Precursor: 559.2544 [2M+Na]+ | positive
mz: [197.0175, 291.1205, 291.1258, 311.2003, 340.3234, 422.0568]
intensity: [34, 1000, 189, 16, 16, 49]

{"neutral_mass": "268.1324", "formula": "C15H16N4O", "precursor_ion": "C30H32N8NaO2+", "instrument": "Bruker timsTOF Pro 2", "collision_energy": "20 eV", "ccs": "286.6"}
